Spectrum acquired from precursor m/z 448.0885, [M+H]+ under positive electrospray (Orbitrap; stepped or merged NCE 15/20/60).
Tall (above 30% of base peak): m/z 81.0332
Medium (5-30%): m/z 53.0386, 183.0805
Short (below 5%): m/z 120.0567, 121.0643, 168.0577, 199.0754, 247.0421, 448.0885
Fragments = 247.0421 C13H11O3S+; 183.0805 C13H11O+; 81.0332 C5H5O+; 53.0386 C4H5+
Formula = C21H21NO6S2
Groups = methoxy; sulfonamide; benzene ring; furan
Smiles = COc1ccc(-c2ccc(S(=O)(=O)N3CC(S(=O)(=O)Cc4ccco4)C3)cc2)cc1
